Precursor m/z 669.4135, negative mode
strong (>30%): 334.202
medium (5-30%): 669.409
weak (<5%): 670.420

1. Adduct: [2M-H]-
2. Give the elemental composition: C19H29NO4
3. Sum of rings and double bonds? 6
4. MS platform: Bruker timsTOF Pro 2
5. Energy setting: 20 eV
6. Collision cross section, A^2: 262.2
